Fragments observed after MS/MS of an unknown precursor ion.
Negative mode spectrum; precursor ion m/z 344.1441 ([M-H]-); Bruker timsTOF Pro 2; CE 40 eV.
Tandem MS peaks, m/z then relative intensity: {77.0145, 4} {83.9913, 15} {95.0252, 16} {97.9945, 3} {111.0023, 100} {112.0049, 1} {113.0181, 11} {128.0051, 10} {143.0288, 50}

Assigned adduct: [M-H]-. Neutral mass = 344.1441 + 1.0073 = 345.1514 Da.
Neutral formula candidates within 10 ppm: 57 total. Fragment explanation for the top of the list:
C9H25FN7O2PS +0.5 ppm, 97%
C18H23N3O2S +0.8 ppm, 99%
C15H24FN3O3S -2.5 ppm, 99%
C13H23F4N3OS +4.6 ppm, 97%
C11H20FN9OS +5.3 ppm, 99%
Rather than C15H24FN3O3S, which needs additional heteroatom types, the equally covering C18H23N3O2S is selected (+0.8 ppm, RDBE 9).
Product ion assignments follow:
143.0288 C5H7N2OS-, loss of C13H15NO
128.0051 C4H4N2OS-, loss of C14H18NO
113.0181 C4H5N2S-, loss of C14H17NO2
111.0023 C4H3N2S-, loss of C14H19NO2
97.9945 C3H2N2S-, loss of C15H20NO2
83.9913 C3H2NS-, loss of C15H20N2O2
The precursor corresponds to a C18H23N3O2S species with structure COCc1csc(NC(=O)NCC2CCc3ccccc3CC2)n1.
